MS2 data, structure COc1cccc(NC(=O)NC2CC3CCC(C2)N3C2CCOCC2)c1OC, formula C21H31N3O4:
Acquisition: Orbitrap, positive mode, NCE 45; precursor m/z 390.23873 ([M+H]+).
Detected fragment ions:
93.06975 | 4.9
110.09637 | 34.1
124.11198 | 6.5
127.12282 | 7.4
150.12778 | 15.8
153.10226 | 15.6
194.15395 | 100.0
237.15974 | 22.0
